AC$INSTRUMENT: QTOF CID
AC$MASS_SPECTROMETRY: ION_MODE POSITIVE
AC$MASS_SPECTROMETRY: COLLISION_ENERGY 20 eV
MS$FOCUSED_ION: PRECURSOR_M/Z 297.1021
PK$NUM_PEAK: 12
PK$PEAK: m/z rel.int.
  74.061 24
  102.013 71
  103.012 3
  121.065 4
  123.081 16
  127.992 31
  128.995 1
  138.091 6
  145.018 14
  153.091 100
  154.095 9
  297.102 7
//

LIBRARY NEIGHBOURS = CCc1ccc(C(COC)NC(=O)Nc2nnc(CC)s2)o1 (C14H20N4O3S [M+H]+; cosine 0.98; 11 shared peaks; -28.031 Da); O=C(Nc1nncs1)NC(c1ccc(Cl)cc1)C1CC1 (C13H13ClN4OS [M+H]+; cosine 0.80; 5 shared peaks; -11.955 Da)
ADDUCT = [M+H]+
NEUTRAL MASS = 296.0943
FORMULA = C12H16N4O3S
SMILES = CCc1ccc(C(COC)NC(=O)Nc2nncs2)o1
